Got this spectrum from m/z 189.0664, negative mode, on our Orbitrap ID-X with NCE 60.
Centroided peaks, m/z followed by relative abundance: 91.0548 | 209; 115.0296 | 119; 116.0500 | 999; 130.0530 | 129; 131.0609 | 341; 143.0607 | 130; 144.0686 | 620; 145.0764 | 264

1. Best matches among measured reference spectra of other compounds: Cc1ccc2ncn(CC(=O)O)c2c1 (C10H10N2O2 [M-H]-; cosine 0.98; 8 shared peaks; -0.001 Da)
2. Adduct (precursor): [M-H]-
3. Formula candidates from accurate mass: C5H11ClN6 (+1.6 ppm), C10H10N2O2 (-2.9 ppm), C5H10F4N2O (+3.9 ppm)
4. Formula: C10H10N2O2
5. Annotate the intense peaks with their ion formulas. 145.0764 C9H9N2-, 144.0686 C9H8N2-, 143.0607 C9H7N2-, 131.0609 C8H7N2-, 130.0530 C8H6N2-, 116.0500 C8H6N-, 115.0296 C7H3N2-
6. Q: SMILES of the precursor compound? Cc1ccc2c(c1)ncn2CC(=O)O
